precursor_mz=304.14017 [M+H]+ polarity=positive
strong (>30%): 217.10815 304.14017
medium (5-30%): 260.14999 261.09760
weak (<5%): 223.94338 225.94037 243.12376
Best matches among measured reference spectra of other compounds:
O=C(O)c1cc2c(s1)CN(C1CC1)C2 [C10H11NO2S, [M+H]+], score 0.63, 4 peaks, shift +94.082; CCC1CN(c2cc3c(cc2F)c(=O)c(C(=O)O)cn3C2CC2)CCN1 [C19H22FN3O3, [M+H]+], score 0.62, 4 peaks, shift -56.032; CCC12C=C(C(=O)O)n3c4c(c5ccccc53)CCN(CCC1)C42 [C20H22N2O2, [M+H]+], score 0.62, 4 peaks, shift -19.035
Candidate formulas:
C14H17N5O3 (-0.8 ppm), C8H23Cl2N7O (-4.0 ppm), C11H23F2NO4S (+4.3 ppm); 16 CHNOPSFCl formulas within 5 ppm
Chemical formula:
C14H17N5O3
Fragment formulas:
261.09760 C12H13N4O3+; 260.14999 C13H18N5O+; 217.10815 C11H13N4O+
List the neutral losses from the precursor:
CO2 (carbon dioxide) to 260.14999
Which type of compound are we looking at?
Piperazines
Proper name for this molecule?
pipemidic acid
Q: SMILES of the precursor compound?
CCn1cc(C(=O)O)c(=O)c2cnc(N3CCNCC3)nc21
Instrument:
Orbitrap ID-X
Collision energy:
NCE 20%
